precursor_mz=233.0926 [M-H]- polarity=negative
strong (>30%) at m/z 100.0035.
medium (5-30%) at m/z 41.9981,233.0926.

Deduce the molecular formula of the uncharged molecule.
C12H14N2O3
Top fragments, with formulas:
100.0035 C3H2NO3-; 41.9981 CNO-
Structural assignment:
O=C(O)CNC(=O)N1CCc2ccccc2C1
MS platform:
Orbitrap ID-X
Collision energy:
merged NCE 15/20/60
